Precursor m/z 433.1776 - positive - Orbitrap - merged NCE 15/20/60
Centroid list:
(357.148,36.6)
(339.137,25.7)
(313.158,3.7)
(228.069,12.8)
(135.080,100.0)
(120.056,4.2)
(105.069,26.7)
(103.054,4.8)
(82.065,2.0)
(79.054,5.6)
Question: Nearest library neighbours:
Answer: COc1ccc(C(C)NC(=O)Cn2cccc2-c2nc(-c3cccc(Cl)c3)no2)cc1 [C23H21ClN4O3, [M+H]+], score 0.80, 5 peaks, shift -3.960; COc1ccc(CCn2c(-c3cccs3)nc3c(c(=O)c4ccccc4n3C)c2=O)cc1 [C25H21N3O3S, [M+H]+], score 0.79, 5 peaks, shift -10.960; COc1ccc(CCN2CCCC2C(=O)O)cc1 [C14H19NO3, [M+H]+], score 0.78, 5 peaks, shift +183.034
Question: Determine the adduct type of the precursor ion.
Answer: [M+H]+
Question: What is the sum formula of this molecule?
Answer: C22H28N2O5S
Question: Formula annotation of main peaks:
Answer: 357.148 C16H25N2O5S+; 339.137 C16H23N2O4S+; 228.069 C10H14NO3S+; 135.080 C9H11O+; 105.069 C8H9+
Question: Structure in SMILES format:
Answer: COc1ccc(CCS(=O)(=O)NCC2CCN(C(=O)Oc3ccccc3)CC2)cc1
